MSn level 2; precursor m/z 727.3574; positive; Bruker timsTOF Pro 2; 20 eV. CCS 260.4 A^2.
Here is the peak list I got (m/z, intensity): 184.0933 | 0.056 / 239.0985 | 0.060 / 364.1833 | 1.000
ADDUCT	[2M+H]+
NEUTRAL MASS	363.1758
FORMULA	C19H23F2N3O2
SMILES	N(Cc1c(CC)noc1CC)C(=O)N(Cc1c(F)cccc1F)C1CC1
